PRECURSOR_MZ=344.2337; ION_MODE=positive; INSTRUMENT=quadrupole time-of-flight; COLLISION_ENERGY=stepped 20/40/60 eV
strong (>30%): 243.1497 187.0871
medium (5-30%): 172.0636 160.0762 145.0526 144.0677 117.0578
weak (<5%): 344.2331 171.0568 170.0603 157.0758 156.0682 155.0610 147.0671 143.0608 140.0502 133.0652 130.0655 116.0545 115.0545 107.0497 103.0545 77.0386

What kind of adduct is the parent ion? [M+H]+
Can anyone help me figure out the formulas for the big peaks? 243.1497 C15H19N2O+, 187.0871 C11H11N2O+, 172.0636 C10H8N2O+, 170.0603 C11H8NO+, 156.0682 C10H8N2+, 155.0610 C10H7N2+, 144.0677 C9H8N2+, 117.0578 C8H7N+
Identify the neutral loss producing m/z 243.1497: C5H11NO
Elemental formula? C20H29N3O2
What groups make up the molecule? alcohol; methoxy; secondary amine; benzene ring; pyrazole
Elucidated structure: COc1cccc(-c2nn(C(C)(C)C)cc2CNC2CCC(O)C2)c1
